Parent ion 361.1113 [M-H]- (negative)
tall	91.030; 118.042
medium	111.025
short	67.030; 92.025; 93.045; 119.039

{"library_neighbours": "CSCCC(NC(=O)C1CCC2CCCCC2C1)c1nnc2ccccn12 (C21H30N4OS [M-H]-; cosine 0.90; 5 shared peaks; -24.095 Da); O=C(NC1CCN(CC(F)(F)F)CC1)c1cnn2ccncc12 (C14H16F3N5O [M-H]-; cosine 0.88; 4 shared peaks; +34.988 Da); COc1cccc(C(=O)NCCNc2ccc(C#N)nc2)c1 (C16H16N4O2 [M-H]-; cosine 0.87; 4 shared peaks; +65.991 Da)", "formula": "C20H15FN4O2", "precursor_ion": "C20H14FN4O2-", "fragments": "118.042 C6H4N3-; 111.025 C6H4FO-", "smiles": "O=C(NCc1nnc2ccccn12)c1ccc(Oc2ccc(F)cc2)cc1", "instrument": "Bruker timsTOF Pro 2", "collision_energy": "60 eV", "ccs": "193.6"}
